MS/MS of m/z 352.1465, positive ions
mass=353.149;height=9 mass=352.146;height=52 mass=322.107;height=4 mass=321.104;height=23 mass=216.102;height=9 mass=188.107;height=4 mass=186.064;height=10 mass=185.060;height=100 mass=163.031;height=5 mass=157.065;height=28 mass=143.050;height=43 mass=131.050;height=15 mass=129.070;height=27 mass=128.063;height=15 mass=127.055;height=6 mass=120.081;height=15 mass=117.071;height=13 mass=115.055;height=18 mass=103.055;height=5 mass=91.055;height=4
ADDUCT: [M+H]+
NEUTRAL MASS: 351.1383
CANDIDATE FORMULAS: C20H18FN3O2 (+2.6 ppm), C12H22F5N3OS (-3.3 ppm), C12H25F3NO5P (-8.6 ppm), C11H25F3N3O2PS (+10.0 ppm); 67 CHNOPSFCl formulas within 10 ppm
FORMULA: C20H18FN3O2
PRECURSOR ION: C20H19FN3O2+
SMILES: CN1C(=O)CCC(c2nc(-c3ccc(F)cc3)no2)C1c1ccccc1
INSTRUMENT: Bruker timsTOF Pro 2
COLLISION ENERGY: 20/40/60 eV combined
CCS: 187.7
